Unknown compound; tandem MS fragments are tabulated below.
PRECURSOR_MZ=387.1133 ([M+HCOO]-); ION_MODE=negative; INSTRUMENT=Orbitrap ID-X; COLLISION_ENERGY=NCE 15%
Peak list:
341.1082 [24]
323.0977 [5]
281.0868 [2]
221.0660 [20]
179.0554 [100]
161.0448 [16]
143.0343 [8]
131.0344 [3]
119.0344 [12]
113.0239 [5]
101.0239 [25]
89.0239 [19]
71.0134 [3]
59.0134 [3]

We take [M+HCOO]-, so the intact neutral weighs 387.1133 - 44.9982 = 342.1151 Da.
Q: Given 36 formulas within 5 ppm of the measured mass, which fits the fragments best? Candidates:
C12H22O11 -3.3 ppm, 100%
C14H25ClFO4P -3.5 ppm, 100%
C12H13F3N8O -3.9 ppm, 90%
C14H16F6N2O -4.6 ppm, 90%
Tie-break: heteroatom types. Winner C12H22O11 (-3.3 ppm, RDBE 2); runner-up C14H25ClFO4P needs more element kinds.
MS2 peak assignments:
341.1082 C12H21O11-, loss of formic acid from the adduct (CH2O2)
221.0660 C8H13O7-, loss of C5H10O6
179.0554 C6H11O6-, loss of C7H12O7
161.0448 C6H9O5-, loss of C7H14O8
119.0344 C4H7O4-, loss of C9H16O9
101.0239 C4H5O3-, loss of C9H18O10
89.0239 C3H5O3-, loss of C10H18O10
In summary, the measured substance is OCC1OC(OCC2OC(O)(CO)C(O)C2O)C(O)C(O)C1O, of composition C12H22O11.
